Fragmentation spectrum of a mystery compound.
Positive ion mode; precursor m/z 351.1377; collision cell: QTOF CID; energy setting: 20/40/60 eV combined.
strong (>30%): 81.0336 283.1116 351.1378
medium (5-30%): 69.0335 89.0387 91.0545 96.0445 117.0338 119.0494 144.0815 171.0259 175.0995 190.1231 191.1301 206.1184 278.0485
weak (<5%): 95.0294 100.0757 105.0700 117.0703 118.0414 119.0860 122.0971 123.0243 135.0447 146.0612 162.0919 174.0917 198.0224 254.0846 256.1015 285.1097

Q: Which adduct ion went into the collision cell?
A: [M+H]+
Q: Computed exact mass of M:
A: 350.1300
Q: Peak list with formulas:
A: 283.1116 C13H19N2O3S+, 190.1231 C12H16NO+, 175.0995 C11H13NO+, 119.0494 C8H7O+, 96.0445 C5H6NO+, 91.0545 C7H7+, 89.0387 C7H5+, 81.0336 C5H5O+
Q: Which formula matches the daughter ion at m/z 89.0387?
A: C7H5+
Q: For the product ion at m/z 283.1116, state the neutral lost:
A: C4H4O
Q: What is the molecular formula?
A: C17H22N2O4S
Q: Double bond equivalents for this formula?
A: 8
Q: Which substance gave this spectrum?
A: N,N-diethyl-5-{[(furan-2-yl)methyl]sulfamoyl}-2-methylbenzamide
Q: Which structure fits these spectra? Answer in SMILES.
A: CCN(CC)C(=O)c1cc(S(=O)(=O)NCc2ccco2)ccc1C
